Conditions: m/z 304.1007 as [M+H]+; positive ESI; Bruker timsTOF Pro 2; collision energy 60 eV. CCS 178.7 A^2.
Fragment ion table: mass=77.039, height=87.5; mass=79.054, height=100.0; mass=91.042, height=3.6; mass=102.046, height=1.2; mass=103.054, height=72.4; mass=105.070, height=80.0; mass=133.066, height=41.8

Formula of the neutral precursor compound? C16H17NO3S. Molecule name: 4-ethyl-N-(3-methanesulfonylphenyl)benzamide. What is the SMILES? CCc1ccc(C(=O)Nc2cccc(S(C)(=O)=O)c2)cc1.
